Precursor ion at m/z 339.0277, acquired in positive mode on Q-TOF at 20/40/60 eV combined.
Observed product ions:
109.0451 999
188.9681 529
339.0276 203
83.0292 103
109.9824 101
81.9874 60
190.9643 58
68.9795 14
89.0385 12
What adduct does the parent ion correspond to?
[M+H]+
Give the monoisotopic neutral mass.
338.0195
Possible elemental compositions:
C8H17Cl2FN4OS2 (-0.2 ppm), C10H12Cl2F4N2O2 (-2.3 ppm), C14H11FN2O3S2 (+2.7 ppm), C15H11ClO7 (+3.2 ppm), C11H13ClFN2O5P (-9.0 ppm); 128 CHNOPSFCl formulas within 10 ppm
Candidate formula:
C14H11FN2O3S2
Which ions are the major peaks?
109.0451 C7H6F+; 81.9874 C4H2S+
Which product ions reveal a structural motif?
109.0451 = fluorobenzyl
What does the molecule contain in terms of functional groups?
sulfone, benzene ring, thiophene, aryl fluoride
What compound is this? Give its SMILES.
CS(=O)(=O)c1cc(-c2nc(Cc3ccccc3F)no2)cs1
